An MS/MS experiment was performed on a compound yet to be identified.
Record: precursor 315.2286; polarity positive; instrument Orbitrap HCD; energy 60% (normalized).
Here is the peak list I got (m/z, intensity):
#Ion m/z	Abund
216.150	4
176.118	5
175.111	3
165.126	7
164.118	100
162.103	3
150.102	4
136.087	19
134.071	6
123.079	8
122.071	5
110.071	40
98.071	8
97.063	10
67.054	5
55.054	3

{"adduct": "[M+H]+", "fragments": "165.126 C9H15N3+; 164.118 C9H14N3+; 136.087 C7H10N3+; 134.071 C7H8N3+; 123.079 C6H9N3+; 110.071 C5H8N3+; 98.071 C4H8N3+; 97.063 C4H7N3+", "formula": "C17H26N6", "groups": "aniline nitrogen; piperidine; pyrimidine", "smiles": "CC(C)Cc1cc(N2CCC(Cc3nncn3C)CC2)ncn1"}
